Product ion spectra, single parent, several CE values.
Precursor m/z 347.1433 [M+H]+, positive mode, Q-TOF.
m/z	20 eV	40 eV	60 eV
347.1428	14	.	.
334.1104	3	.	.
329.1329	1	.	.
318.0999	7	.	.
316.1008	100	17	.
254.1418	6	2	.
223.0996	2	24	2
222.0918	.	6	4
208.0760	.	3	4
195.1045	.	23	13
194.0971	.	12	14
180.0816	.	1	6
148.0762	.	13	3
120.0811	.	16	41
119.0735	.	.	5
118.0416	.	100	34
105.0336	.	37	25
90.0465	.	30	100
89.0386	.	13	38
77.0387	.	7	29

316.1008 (C17H18NO3S+) dominates at low energy and 90.0465 (C7H6+) at high energy.
Main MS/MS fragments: 316.1008 C17H18NO3S+; 223.0996 C15H13NO+; 194.0971 C14H12N+; 148.0762 C9H10NO+; 120.0811 C8H10N+; 118.0416 C8H6O+; 105.0336 C7H5O+; 90.0465 C7H6+. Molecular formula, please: C18H22N2O3S. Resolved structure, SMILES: CNC(=O)c1ccc(CN(C)c2ccc(S(=O)(=O)CC)cc2)cc1.
